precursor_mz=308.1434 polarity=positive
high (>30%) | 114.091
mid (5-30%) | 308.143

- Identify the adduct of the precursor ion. [M+H]+
- Which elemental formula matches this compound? C15H21N3O2S
- Calc. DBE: 7
- Compound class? Organoheterocyclic compounds > Benzimidazoles
- Substructures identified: tertiary amine, thioether, benzene ring, morpholine, imidazole
- Compound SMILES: CCOc1ccc2nc(SCCN3CCOCC3)[nH]c2c1
- Identity: Fabomotizole
- Instrument: Orbitrap ID-X
- CE: NCE 20%
